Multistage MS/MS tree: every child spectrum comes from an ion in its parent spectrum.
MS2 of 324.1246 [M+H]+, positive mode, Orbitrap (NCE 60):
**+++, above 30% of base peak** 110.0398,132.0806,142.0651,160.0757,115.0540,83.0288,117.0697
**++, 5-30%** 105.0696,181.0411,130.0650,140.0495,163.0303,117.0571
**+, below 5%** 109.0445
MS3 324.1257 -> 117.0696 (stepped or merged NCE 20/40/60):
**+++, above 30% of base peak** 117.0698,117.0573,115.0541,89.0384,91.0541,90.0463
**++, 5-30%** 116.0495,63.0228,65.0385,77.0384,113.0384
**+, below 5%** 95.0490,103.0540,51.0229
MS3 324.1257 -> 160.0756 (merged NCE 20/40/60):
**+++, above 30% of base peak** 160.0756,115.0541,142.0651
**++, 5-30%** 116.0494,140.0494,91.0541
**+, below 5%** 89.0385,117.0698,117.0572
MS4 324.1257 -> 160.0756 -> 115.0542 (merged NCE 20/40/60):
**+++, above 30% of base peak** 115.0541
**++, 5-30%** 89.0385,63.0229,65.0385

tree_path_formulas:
C17H15FN5O+ -(C8H6FN5O)-> C9H9+
C17H15FN5O+ -(C7H5FN4)-> C10H10NO+ -(CH3NO)-> C9H7+
{"formula": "C17H14FN5O", "smiles": "n1nn(-c2ccc(F)cc2)nc1C(=O)N1CCc2ccccc2C1"}
